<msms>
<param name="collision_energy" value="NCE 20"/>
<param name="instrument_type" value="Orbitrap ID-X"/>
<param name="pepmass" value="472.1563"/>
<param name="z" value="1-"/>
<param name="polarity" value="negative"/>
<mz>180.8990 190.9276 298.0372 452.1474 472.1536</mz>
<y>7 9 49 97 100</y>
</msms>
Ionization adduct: [M-H]-. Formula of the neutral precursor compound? C23H25ClFN5O3. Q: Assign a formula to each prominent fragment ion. 452.1474 C23H23ClN5O3-. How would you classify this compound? Organic acids and derivatives > Carboxylic acids and derivatives > Amino acids, peptides, and analogues. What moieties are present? amide, methoxy, tertiary amine, aniline nitrogen, benzene ring, piperidine, pyrimidine. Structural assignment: CNC(=O)CN1CCC(Oc2cc3c(Nc4cccc(Cl)c4F)ncnc3cc2OC)CC1. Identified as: Sapitinib.
